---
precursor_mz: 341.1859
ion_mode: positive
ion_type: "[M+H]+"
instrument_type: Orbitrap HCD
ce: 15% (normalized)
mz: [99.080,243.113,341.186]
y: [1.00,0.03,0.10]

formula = C20H24N2O3
groups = amide, benzene ring, pyridine
smiles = CCN(C(=O)c1ccnc(OCC2CCOCC2)c1)c1ccccc1
